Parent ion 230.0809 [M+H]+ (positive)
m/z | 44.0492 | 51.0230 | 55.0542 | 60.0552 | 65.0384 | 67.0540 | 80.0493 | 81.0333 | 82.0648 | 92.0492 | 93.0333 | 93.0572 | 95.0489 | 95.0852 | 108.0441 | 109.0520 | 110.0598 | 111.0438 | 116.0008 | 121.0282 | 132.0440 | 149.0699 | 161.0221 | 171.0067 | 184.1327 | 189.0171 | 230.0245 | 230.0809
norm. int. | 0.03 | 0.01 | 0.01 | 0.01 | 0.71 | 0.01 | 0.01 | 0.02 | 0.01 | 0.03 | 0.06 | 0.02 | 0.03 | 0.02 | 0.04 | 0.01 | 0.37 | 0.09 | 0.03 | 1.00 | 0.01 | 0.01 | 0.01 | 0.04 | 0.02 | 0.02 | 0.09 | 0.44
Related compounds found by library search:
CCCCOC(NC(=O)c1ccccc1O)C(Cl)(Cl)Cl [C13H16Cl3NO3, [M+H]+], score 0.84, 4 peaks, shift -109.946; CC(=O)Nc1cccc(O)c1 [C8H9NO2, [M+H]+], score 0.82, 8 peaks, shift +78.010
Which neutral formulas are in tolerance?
C11H13F2NS (-0.2 ppm), C13H11NO3 (-1.2 ppm), C7H12N5O2P (+3.3 ppm), C8H11F4NO2 (+4.5 ppm), C6H17ClN3O2P (-4.7 ppm); 8 CHNOPSFCl formulas within 5 ppm
State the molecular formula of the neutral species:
C13H11NO3
What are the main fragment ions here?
121.0282 C7H5O2+, 110.0598 C6H8NO+, 108.0441 C6H6NO+, 93.0333 C6H5O+, 92.0492 C6H6N+, 65.0384 C5H5+
So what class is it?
Benzene and substituted derivatives / Anilides
Identify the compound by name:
osalmid
Putative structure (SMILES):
c1ccc(O)c(C(=O)Nc2ccc(O)cc2)c1
Instrument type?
Orbitrap ID-X, MSn scans merged into one pseudo-MS2
Energy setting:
merged NCE 20/30/40/60
